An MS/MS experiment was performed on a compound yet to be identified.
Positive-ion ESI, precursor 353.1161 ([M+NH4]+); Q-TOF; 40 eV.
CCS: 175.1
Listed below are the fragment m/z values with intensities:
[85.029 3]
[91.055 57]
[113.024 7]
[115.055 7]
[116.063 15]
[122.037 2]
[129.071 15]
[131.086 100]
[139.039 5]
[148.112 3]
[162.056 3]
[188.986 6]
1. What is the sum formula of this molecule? C16H17NO5S
2. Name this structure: 3-methyl-5-{[1-(2-methylphenyl)cyclopropyl]sulfamoyl}furan-2-carboxylic acid
3. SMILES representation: O=S(=O)(NC1(c2ccccc2C)CC1)c1cc(C)c(C(=O)O)o1
